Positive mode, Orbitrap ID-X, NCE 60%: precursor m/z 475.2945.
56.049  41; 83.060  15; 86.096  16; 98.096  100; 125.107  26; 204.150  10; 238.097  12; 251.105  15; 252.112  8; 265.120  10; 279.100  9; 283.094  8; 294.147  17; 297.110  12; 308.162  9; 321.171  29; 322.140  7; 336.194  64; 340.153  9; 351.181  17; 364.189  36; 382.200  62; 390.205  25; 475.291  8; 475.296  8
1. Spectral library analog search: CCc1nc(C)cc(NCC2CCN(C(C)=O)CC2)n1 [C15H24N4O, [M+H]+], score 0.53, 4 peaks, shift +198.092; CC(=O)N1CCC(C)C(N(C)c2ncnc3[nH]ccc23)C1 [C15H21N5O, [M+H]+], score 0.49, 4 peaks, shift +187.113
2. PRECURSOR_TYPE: [M+H]+
3. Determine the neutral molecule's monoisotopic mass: 474.2856
4. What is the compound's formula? C26H34N8O
5. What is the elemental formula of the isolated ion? C26H35N8O+
6. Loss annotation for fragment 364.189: C7H13N
7. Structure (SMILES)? CC(C)N1CCN(c2ccc(Nc3ncc4cc5n(c4n3)C3(CCCCC3)CNC5=O)nc2)CC1
8. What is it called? Lerociclib
